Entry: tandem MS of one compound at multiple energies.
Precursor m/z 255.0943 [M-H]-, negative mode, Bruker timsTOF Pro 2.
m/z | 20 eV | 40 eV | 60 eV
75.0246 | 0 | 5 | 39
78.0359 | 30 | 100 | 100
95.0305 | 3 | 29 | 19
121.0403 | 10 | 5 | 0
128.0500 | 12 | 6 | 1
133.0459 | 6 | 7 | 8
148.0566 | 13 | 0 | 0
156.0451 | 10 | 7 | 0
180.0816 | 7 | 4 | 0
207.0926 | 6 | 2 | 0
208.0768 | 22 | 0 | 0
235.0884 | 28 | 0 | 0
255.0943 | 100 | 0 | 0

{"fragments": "235.0884 C15H11N2O-, 208.0768 C14H10NO-, 156.0451 C10H6NO-, 148.0566 C9H7FN-, 128.0500 C9H6N-, 95.0305 C6H4F-", "formula": "C15H13FN2O", "smiles": "O=C(NC1CC1c1ccccc1F)c1ccncc1"}
